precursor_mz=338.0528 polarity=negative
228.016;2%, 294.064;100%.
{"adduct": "[M-H]-", "neutral_mass": "339.0599", "candidate_formulas": "C15H17NO4S2 (+0.5 ppm), C15H14FNO5S (+7.1 ppm), C14H20Cl2FNOS (-7.6 ppm); 93 CHNOPSFCl formulas within 10 ppm", "formula": "C15H17NO4S2", "fragments": "294.064 C14H16NO2S2-", "neutral_losses": "CO2 (carbon dioxide) to 294.064", "smiles": "Cc1cc(S(=O)(=O)N2CC3C4C=CC(C4)C3C2)sc1C(=O)O", "name": "5-[(2R,6S)-4-azatricyclo[5.2.1.0,2,6]dec-8-ene-4-sulfonyl]-3-methylthiophene-2-carboxylic acid", "instrument": "Bruker timsTOF Pro 2", "collision_energy": "20 eV", "ccs": "248.1"}
